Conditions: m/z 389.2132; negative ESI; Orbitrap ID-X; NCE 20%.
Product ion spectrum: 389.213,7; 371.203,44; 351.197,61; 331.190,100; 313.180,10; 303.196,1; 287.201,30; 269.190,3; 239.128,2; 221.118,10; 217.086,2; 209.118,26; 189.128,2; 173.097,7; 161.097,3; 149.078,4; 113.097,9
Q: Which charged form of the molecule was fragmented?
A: [M-H]-
Q: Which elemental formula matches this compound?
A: C20H32F2O5
Q: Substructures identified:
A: carboxylic acid, ketone, alcohol
Q: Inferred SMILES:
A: CCCCC(F)(F)C(=O)CCC1C(O)CC(=O)C1CCCCCCC(=O)O
Q: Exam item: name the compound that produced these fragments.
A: Prostan-1-oic acid, 16,16-difluoro-11-hydroxy-9,15-dioxo-, (11alpha)-
